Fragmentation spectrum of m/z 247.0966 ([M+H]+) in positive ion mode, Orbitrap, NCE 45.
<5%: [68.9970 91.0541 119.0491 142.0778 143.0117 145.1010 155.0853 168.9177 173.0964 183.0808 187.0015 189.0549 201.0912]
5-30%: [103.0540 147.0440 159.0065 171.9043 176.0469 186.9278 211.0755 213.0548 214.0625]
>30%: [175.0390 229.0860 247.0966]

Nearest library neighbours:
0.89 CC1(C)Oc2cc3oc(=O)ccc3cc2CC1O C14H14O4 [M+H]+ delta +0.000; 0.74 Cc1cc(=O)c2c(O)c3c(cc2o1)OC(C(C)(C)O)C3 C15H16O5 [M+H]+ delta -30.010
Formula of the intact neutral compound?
C14H14O4
Unsaturation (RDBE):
8
Proposed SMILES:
CC(C)(O)C1Cc2cc3ccc(=O)oc3cc2O1
What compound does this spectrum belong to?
Nodakenetin
